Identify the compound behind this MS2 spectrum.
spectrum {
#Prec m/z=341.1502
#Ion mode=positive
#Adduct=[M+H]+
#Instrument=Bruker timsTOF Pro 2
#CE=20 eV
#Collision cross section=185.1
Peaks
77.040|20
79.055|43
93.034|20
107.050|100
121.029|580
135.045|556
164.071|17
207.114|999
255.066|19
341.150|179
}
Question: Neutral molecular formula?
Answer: C19H20N2O4
Question: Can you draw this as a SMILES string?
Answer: O=C(c1cccc(O)c1)N1CCN(C(=O)C2CC2c2ccco2)CC1
Question: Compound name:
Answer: 3-{4-[2-(furan-2-yl)cyclopropanecarbonyl]piperazine-1-carbonyl}phenol
